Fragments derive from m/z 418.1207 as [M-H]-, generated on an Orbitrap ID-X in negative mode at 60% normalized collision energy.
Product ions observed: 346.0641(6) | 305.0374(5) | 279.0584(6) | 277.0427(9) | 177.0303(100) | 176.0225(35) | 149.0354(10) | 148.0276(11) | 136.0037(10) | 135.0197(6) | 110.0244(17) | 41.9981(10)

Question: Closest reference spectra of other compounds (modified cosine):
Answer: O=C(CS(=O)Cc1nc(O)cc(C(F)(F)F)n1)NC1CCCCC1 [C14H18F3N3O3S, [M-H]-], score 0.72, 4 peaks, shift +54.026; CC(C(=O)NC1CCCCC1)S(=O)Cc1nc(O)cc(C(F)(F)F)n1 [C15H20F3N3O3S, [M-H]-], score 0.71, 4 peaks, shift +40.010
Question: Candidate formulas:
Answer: C20H19F2N3O5 (-3.1 ppm), C17H29Cl2F2NO2S (+3.7 ppm), C18H28Cl2N3O2P (-3.9 ppm), C15H25N5O5S2 (-4.1 ppm); 97 CHNOPSFCl formulas within 5 ppm
Question: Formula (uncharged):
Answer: C20H19F2N3O5
Question: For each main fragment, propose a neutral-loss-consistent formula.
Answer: 177.0303 C8H5N2O3-; 176.0225 C8H4N2O3-; 110.0244 C5H4NO2-
Question: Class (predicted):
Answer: Pyridinecarboxylic acids and derivatives
Question: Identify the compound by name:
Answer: Dolutegravir
Question: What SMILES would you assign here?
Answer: CC1CCOC2Cn3cc(C(=O)NCc4ccc(F)cc4F)c(=O)c(O)c3C(=O)N12
